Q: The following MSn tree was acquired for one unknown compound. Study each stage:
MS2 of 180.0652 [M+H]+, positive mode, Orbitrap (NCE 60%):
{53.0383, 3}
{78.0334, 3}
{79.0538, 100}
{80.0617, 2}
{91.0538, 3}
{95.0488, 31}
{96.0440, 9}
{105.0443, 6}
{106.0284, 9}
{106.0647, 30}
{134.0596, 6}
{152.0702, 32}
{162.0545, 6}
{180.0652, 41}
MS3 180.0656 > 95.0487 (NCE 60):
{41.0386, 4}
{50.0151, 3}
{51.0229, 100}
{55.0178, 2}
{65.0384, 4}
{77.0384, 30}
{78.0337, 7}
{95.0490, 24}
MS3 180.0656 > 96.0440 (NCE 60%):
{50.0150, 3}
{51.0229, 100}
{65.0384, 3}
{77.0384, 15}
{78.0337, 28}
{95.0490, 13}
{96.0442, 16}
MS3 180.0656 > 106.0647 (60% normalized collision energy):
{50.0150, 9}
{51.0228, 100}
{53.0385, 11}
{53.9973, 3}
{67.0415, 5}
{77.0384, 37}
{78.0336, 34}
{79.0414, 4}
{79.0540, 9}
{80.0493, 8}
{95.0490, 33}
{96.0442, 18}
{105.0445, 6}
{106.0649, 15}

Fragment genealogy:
C9H10NO3+ -(C4H4O2)-> C5H6NO+
C9H10NO3+ -(C2H2O3)-> C7H8N+
formula: C9H9NO3
smiles: O=C(O)c1cc2c([nH]c1=O)CCC2
name: 2-hydroxy-6,7-dihydro-5H-cyclopenta[b]pyridine-3-carboxylic acid
